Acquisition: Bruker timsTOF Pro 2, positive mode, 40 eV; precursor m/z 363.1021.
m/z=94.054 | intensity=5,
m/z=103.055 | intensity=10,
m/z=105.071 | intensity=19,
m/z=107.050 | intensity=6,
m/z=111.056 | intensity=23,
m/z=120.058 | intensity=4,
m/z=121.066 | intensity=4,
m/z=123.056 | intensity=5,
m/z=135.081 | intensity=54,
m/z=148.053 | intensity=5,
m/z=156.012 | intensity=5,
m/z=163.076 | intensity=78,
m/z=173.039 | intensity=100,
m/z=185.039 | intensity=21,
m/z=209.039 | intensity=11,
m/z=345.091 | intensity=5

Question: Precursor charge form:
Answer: [M+H]+
Question: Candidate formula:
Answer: C17H18N2O5S
Question: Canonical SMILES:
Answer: COc1ccc2c(c1)CC(C(=O)Nc1cc(S(C)(=O)=O)ccn1)CO2
